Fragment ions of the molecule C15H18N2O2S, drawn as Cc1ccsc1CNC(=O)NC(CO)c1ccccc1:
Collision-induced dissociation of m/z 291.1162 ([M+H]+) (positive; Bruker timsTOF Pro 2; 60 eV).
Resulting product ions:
#1 67.055 | 5
#2 70.996 | 3
#3 77.039 | 38 C6H5+
#4 79.055 | 3 C6H7+
#5 85.011 | 4 C4H5S+
#6 91.055 | 4 C7H7+
#7 103.055 | 48 C8H7+
#8 111.027 | 100 C6H7S+
